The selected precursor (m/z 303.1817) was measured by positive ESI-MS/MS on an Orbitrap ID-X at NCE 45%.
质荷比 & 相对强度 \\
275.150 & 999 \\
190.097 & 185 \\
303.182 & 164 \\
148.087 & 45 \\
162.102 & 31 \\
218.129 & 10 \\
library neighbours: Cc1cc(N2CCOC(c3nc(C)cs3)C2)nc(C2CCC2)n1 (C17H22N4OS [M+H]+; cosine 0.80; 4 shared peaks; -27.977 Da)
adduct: [M+H]+
candidate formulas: C16H22N4O2 (+0.5 ppm), C13H26ClF3N2 (+2.5 ppm), C14H27N2O3P (-5.0 ppm); 11 CHNOPSFCl formulas within 5 ppm
formula: C16H22N4O2
fragments: 275.150 C14H19N4O2+; 190.097 C10H12N3O+; 162.102 C9H12N3+; 148.087 C8H10N3+
neutral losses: C2H4 (ethylene) to 275.150
groups: amide, morpholine, pyrimidine
smiles: O=C(NC1CC1)C1CN(c2cc(C3CCC3)ncn2)CCO1
